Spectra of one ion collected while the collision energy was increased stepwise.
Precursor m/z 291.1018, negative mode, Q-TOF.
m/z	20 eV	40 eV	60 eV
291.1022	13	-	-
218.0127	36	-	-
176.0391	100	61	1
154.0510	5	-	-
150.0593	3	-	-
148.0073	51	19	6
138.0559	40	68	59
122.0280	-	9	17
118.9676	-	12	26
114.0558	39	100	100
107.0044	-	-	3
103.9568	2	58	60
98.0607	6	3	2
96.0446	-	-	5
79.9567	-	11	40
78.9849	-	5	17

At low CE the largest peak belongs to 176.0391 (C6H10NO3S-); by high CE, 114.0558 (C5H8NO2-) is largest.
Adduct: [M-H]-
Fragments: 218.0127 C7H8NO5S-; 176.0391 C6H10NO3S-; 148.0073 C4H6NO3S-; 138.0559 C7H8NO2-; 122.0280 C3H8NO2S-; 118.9676 C2HNO3S-; 114.0558 C5H8NO2-; 103.9568 C2O3S-
Formula: C11H20N2O5S
Smiles: CCN(CC)S(=O)(=O)CC(=O)N1CCC(C(=O)O)C1
